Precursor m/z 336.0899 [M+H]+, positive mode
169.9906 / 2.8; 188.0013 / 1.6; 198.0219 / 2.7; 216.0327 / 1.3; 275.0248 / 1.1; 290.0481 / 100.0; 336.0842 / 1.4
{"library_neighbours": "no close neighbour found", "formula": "C16H17NO5S", "precursor_ion": "C16H18NO5S+", "fragments": "290.0481 C14H12NO4S+", "groups": "ester; ketone; methoxy; benzene ring; thiazole", "smiles": "O(C)c1cc(C(=O)c2sc(C)nc2C(=O)OCC)ccc1OC", "name": "Ethyl 5-(3,4-dimethoxybenzoyl)-2-methyl-1,3-thiazole-4-carboxylate", "instrument": "Orbitrap ID-X", "collision_energy": "NCE 20"}
